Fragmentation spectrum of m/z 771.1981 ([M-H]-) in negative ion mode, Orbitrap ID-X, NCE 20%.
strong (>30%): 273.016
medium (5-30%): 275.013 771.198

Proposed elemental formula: C33H40O21
Predicted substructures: phenol; alcohol; glycoside; benzene ring
Please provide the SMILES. CC1OC(Oc2c(-c3ccc(O)c(O)c3)oc3cc(OC4OC(CO)C(O)C(O)C4O)cc(O)c3c2=O)C(O)C(O)C1OC1OC(CO)C(O)C(O)C1O
